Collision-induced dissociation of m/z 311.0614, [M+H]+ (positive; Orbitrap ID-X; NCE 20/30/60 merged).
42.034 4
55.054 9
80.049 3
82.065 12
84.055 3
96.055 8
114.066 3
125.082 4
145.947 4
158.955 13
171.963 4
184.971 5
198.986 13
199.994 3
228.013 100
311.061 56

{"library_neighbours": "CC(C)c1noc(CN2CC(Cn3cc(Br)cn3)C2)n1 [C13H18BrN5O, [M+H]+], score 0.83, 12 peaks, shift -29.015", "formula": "C11H15BrN6", "fragments": "228.013 C8H11BrN3+; 198.986 C7H8BrN2+; 158.955 C4H4BrN2+; 82.065 C5H8N+; 55.054 C4H7+", "rdbe": "7", "groups": "tertiary amine; pyrazole; aryl bromide", "name": "5-({3-[(4-bromo-1H-pyrazol-1-yl)methyl]azetidin-1-yl}methyl)-1-methyl-1H-1,2,4-triazole", "smiles": "Cn1ncnc1CN1CC(Cn2cc(Br)cn2)C1"}
